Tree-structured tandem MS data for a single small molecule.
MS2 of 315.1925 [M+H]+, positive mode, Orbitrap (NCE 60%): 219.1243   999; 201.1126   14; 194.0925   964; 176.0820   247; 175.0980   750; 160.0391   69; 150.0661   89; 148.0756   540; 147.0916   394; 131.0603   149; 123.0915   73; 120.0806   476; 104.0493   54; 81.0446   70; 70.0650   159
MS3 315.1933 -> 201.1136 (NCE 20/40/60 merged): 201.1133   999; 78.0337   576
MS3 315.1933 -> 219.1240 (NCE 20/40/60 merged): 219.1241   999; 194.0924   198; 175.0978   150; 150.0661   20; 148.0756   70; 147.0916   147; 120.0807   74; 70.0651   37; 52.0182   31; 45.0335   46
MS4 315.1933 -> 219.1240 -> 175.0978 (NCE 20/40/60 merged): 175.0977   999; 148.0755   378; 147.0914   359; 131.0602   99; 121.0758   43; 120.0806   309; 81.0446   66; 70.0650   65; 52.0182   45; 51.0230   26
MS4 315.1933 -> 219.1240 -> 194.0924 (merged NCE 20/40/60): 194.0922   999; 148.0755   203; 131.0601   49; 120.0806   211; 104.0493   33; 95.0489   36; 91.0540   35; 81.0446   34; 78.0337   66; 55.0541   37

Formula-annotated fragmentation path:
C16H23N6O+ -(C5H10N2O)-> C11H13N4+
C16H23N6O+ -(C5H8N2)-> C11H15N4O+ -(C2H4O)-> C9H11N4+
FORMULA: C16H22N6O
SMILES: Cc1cc(C)n(CCNC(=O)c2ccc(N3CCCC3)nn2)n1
